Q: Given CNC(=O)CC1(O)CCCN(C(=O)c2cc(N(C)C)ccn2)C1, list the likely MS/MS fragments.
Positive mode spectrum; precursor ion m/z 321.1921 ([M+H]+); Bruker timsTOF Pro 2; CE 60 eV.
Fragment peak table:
{"ms2": [[77.0393, 4], [79.0423, 15, "C5H5N+"], [80.0471, 11], [81.0578, 8, "C5H7N+"], [92.0502, 7, "C6H6N+"], [93.0451, 2, "C5H5N2+"], [93.0577, 9, "C6H7N+"], [94.0658, 15, "C6H8N+"], [95.0624, 8, "C5H7N2+"], [96.0814, 5, "C6H10N+"], [104.0501, 3, "C7H6N+"], [105.0453, 5, "C6H5N2+"], [106.0531, 28, "C6H6N2+"], [119.0609, 3, "C7H7N2+"], [121.0765, 100, "C7H9N2+"], [139.0870, 4, "C7H11N2O+"]]}
Collision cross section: 177.5
